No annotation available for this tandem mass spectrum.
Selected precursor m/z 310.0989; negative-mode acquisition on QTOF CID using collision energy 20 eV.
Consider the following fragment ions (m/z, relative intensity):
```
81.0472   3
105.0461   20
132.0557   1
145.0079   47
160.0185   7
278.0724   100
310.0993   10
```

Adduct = [M-H]-
Precursor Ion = C12H16N5O3S-
Neutral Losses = CH4O (methanol) to 278.0724
Formula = C12H17N5O3S
Smiles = COC1CC(c2ncc[nH]2)N(S(=O)(=O)c2ccnn2C)C1
